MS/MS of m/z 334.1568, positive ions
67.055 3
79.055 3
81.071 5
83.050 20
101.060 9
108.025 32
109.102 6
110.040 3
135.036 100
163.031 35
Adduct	[M+H]+
Candidate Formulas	C17H20FN3O3 (+2.0 ppm), C14H27ClF3NS (-2.9 ppm), C12H23N5O4S (+7.3 ppm), C15H20ClN7 (+8.0 ppm); 47 CHNOPSFCl formulas within 10 ppm
Formula	C17H20FN3O3
Smiles	CC(NC(=O)c1ncc2c(F)cccn12)C1CC(C(=O)O)C1(C)C
Instrument	Bruker timsTOF Pro 2
Collision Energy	60 eV
Ccs	175.4
